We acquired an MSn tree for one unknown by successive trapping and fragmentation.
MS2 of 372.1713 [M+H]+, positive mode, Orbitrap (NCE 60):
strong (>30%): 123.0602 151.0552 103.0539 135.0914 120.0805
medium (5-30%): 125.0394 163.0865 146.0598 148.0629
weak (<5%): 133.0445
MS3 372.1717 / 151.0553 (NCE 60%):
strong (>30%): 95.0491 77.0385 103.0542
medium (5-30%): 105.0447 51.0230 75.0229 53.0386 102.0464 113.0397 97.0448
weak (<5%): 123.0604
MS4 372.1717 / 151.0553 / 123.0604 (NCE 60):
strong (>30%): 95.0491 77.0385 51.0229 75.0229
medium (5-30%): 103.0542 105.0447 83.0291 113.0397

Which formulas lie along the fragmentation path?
C20H23FN3O3+, minus C11H15N3O2 gives C9H8FO+, minus CO gives C8H8F+
FORMULA: C20H22FN3O3
SMILES: CC(=O)Nc1c(C)cc(NC(=O)NC2COc3ccc(F)cc3C2)cc1C
